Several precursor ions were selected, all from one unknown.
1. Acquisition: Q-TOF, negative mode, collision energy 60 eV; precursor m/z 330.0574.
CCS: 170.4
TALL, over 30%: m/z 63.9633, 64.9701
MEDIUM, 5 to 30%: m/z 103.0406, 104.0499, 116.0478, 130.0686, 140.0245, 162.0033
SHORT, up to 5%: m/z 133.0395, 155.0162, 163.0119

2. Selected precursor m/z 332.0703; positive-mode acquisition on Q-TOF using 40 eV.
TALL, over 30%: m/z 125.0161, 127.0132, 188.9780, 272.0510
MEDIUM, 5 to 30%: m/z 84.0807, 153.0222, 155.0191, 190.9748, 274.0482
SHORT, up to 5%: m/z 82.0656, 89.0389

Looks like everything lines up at 331.0647 from 330.0574 as [M-H]-, 331.0630 from 332.0703 as [M+H]+ neutral.
Question: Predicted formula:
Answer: C14H18ClNO4S
Question: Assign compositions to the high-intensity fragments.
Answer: from the [M-H]- precursor, 163.0119 C8H5NOS-, 162.0033 C8H4NOS-, 104.0499 C7H6N-, 64.9701 HO2S-, 63.9633 O2S-
Question: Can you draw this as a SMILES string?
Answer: Cc1ccc(Cl)c(S(=O)(=O)N2CCCCC2CC(=O)O)c1
